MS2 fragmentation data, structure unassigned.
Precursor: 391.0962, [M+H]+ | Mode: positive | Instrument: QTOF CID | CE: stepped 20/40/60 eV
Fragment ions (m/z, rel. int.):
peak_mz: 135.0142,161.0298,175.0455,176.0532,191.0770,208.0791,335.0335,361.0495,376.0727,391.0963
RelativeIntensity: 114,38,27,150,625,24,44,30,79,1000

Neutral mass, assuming [M+H]+: 391.0962 - 1.0073 = 390.0889 Da.
Mass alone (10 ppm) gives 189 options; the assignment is C16H20F2N2O3S2, error +1.5 ppm, RDBE 7.
Taking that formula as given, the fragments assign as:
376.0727 C15H18F2N2O3S2+, loss of a methyl radical (CH3)
361.0495 C14H15F2N2O3S2+, loss of C2H6
335.0335 C12H13F2N2O3S2+, loss of butene (C4H8)
176.0532 C10H10NS+, loss of C6H11F2NO3S
135.0142 C7H5NS+, loss of C9H16F2NO3S
What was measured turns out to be C1(C(F)F)CN(S(=O)(=O)c2ccc3nc(C(C)(C)C)sc3c2)CCO1, i.e. C16H20F2N2O3S2.
